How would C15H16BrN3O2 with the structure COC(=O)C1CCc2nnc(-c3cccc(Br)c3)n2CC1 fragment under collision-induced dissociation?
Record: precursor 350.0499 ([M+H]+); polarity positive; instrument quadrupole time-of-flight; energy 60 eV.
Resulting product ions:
mz = 154.9496, 181.9606, 196.0872, 210.1027, 235.9823, 249.9971, 273.9976, 290.0284
Intensity = 11, 100, 22, 12, 11, 12, 24, 18
ion = C6H4Br+, -, C12H10N3+, C13H12N3+, C9H7BrN3+, C10H9BrN3+, C12H9BrN3+, C13H13BrN3+
Ion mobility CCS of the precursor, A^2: 173.5
